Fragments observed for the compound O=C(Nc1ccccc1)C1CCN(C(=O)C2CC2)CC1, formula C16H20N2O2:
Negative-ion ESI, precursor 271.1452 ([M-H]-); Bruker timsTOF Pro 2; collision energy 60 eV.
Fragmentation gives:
92.0514 / 100 C6H6N-
83.0508 / 41 C5H7O-
110.0617 / 31 C6H8NO-
84.0454 / 11 C4H6NO-
85.0299 / 5
Collision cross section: 170.4
